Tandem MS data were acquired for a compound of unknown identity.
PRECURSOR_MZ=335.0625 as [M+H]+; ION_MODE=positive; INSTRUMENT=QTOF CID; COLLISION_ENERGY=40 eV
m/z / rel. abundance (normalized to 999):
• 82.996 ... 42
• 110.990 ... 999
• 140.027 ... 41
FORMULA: C16H15ClN2O2S
SMILES: CN(C(=O)c1ccsc1)C1CCN(c2ccccc2Cl)C1=O
